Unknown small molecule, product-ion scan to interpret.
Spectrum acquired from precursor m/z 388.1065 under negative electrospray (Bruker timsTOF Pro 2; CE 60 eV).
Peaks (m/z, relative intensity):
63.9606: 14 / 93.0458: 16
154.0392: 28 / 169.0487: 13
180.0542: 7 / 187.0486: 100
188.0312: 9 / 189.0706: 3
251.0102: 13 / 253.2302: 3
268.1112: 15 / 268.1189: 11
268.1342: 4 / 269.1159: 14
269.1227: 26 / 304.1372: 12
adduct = [M-H]-
neutral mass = 389.1133
precursor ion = C15H17F3N5O2S-
fragments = 251.0102 C8H6F3N2O2S-; 93.0458 C5H5N2-; 63.9606 O2S-
formula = C15H18F3N5O2S
rdbe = 8
groups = aniline nitrogen, sulfonamide, benzene ring, trifluoromethyl
smiles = NS(=O)(=O)c1ccc(NCc2nnc3n2CCCCC3)c(C(F)(F)F)c1
name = 4-[({5H,6H,7H,8H,9H-[1,2,4]triazolo[4,3-a]azepin-3-yl}methyl)amino]-3-(trifluoromethyl)benzene-1-sulfonamide
